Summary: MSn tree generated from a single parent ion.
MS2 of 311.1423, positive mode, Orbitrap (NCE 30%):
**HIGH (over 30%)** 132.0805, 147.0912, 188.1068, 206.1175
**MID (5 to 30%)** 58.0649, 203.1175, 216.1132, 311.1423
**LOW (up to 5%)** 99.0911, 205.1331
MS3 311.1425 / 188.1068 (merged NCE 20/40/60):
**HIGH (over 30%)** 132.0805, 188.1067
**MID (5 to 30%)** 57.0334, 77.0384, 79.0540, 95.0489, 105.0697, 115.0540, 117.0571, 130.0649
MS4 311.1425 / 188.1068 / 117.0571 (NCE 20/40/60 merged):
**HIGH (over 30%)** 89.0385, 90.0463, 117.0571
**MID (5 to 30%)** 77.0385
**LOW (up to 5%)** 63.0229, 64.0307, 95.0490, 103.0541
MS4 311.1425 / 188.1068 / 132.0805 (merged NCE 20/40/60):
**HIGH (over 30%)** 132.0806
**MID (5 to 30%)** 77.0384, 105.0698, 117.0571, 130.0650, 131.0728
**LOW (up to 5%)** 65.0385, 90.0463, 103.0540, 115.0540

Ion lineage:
C15H23N2O3S+, minus C3H9NO2S gives C12H14NO+, minus C3H4O gives C9H10N+
Precursor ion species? [M+H]+
Best-fit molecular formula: C15H22N2O3S
Output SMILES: CCCNS(=O)(=O)c1cc2c(cc1C)CCN2C(=O)CC
What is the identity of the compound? 5-METHYL-1-PROPANOYL-N-PROPYL-2,3-DIHYDRO-1H-INDOLE-6-SULFONAMIDE
